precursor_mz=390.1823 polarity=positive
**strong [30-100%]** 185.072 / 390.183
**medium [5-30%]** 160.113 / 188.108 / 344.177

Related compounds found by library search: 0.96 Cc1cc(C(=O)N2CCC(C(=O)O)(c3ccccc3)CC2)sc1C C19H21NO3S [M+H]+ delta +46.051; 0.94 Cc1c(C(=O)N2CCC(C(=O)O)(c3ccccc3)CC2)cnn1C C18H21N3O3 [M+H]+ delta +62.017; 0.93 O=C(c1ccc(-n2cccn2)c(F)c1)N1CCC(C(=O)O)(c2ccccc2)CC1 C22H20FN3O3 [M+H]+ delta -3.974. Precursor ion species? [M+H]+. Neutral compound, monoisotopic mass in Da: 389.1739. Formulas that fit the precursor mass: C12H26ClF2N7O3 (-0.9 ppm), C23H23N3O3 (+2.8 ppm), C14H33FN3O2PS2 (+3.7 ppm); 88 CHNOPSFCl formulas within 10 ppm. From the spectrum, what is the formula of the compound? C23H23N3O3. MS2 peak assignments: 344.177 C22H22N3O+; 188.108 C12H14NO+; 185.072 C11H9N2O+; 160.113 C11H14N+. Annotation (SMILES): Cc1ccccc1-n1cc(C(=O)N2CCC(C(=O)O)(c3ccccc3)CC2)cn1. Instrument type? Bruker timsTOF Pro 2. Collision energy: 20 eV. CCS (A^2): 201.4.
